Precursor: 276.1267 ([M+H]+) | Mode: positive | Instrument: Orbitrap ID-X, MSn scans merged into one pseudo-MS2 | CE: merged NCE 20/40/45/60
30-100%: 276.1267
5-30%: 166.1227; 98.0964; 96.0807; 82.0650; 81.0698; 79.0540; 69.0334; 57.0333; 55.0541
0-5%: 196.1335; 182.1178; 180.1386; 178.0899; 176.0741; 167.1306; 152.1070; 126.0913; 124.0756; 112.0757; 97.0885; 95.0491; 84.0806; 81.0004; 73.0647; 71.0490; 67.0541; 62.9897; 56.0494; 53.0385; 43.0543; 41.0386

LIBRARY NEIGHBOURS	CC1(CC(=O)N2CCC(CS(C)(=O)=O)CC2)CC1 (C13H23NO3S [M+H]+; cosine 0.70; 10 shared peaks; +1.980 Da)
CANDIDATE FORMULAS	C10H15F2N5O2 (+0.2 ppm), C12H21NO4S (+1.1 ppm), C13H17N5S (-3.8 ppm), C13H14FN5O (+4.3 ppm), C14H23Cl2N (-4.8 ppm); 9 CHNOPSFCl formulas within 5 ppm
FORMULA	C12H21NO4S
FRAGMENTS	166.1227 C10H16NO+, 82.0650 C5H8N+, 81.0698 C6H9+, 79.0540 C6H7+, 69.0334 C4H5O+
SMILES	CC1(C(=O)N2CCC(CS(C)(=O)=O)CC2)COC1
